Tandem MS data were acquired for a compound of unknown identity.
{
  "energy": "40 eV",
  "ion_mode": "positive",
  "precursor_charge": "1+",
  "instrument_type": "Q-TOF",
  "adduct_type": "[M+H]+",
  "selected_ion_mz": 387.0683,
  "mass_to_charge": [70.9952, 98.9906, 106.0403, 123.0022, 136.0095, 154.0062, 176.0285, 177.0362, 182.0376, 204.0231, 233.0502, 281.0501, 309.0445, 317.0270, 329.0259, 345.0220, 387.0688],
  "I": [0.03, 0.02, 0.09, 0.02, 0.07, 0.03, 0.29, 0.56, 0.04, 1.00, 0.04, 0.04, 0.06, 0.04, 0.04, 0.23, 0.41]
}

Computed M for [M+H]+: 387.0683 - 1.0073 = 386.0610
formula_candidates=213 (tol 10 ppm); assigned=C18H15ClN4O2S; error=+1.6 ppm; rdbe=13
Observed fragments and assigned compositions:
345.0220 C15H10ClN4O2S+, loss of C3H6
309.0445 C15H9N4O2S+, loss of C3H7Cl
204.0231 C9H6N3OS+, loss of C9H10ClNO
176.0285 C8H6N3S+, loss of C10H10ClNO2
136.0095 C6H4N2S+, loss of C12H12ClN2O2
Fragment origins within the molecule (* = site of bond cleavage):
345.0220 *Oc1c(Cl)cccc1N(*)C(=O)c1sc(-c2ncccn2)nc1C
204.0231 *C(=O)c1sc(-c2ncccn2)nc1C
176.0285 *c1sc(-c2ncccn2)nc1C
The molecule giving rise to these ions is Cc1nc(-c2ncccn2)sc1C(=O)N1CC(C)Oc2c(Cl)cccc21 (C18H15ClN4O2S).
